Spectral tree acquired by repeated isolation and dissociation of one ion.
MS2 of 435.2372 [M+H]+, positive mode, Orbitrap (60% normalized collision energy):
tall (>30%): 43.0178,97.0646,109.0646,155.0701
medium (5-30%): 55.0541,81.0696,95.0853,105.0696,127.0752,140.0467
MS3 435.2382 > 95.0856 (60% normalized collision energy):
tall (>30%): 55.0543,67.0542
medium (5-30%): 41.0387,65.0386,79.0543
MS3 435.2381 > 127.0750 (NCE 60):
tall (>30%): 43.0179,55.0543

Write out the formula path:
C24H35O7+ -(C17H24O7)-> C7H11+
C24H35O7+ -(C17H24O5)-> C7H11O2+
1. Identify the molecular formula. C24H34O7
2. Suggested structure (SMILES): COc1c(C)c(C(C)(O)C(O)C(C)=CC(C)=CC2(C)OC(C)C3(C)OC23)oc(=O)c1C
3. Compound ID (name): Verrucosidinol
4. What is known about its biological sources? Penicillium aurantiogriseum
